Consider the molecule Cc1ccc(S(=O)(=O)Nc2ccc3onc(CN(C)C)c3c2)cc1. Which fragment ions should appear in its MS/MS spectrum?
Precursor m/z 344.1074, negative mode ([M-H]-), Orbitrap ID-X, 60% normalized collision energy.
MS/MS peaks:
Mass|Int. %|assignment
155.017|100|C7H7O2S-
63.962|16|O2S-
91.055|8|C7H7-
107.050|3|
